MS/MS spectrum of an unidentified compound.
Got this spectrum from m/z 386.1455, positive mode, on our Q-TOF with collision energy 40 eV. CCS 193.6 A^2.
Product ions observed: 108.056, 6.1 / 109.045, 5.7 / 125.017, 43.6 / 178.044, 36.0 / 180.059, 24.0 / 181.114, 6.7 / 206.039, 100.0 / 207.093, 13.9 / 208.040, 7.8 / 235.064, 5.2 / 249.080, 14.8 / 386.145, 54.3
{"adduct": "[M+H]+", "neutral_mass": "385.1373", "precursor_ion": "C19H21FN5OS+", "fragments": "249.080 C11H13N4OS+; 206.039 C9H8N3OS+; 180.059 C8H10N3S+; 178.044 C8H8N3S+; 125.017 C5H5N2S+", "formula": "C19H20FN5OS", "smiles": "Cc1nc(-c2cnn(C)c2)sc1C(=O)N1CCNCC1c1cccc(F)c1"}
